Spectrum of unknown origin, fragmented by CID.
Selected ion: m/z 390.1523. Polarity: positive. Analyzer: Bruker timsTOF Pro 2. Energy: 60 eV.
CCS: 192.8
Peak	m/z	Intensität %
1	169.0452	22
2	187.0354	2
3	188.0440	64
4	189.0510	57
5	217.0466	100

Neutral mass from [M+H]+: 390.1523 - 1.0073 = 389.1450 Da.
Exam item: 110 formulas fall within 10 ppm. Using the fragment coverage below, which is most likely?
C22H17F2N5 -0.5 ppm, 100%
C16H19N7O5 +0.7 ppm, 100%
C17H23N7S2 -1.6 ppm, 100%
C18H29Cl2N3S -2.3 ppm, 100%
C21H21F2NO4 +3.0 ppm, 100%
Coverage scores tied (C21H21F2NO4, C22H17F2N5); formula set to C21H21F2NO4 (+3.0 ppm, RDBE 11).
Can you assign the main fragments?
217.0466 C13H7F2O+, loss of C8H15NO3
189.0510 C12H7F2+, loss of C9H15NO4
188.0440 C12H6F2+, loss of C9H16NO4
169.0452 C12H6F+, loss of C9H16FNO4
Compound: O=C(O)CCN(C(=O)c1ccc(-c2ccc(F)cc2)cc1F)C1CCOCC1; Formula: C21H21F2NO4
